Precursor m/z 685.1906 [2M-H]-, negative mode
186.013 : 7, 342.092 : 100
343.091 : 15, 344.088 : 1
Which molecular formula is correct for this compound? C16H19ClFNO4
Exercise: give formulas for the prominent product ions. 186.013 C8H6ClFNO-
Please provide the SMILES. Cc1cc(C(=O)NCC(C(=O)O)C2CCOCC2)c(Cl)cc1F
Instrument: Bruker timsTOF Pro 2
Collision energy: 40 eV
Collision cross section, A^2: 245.4
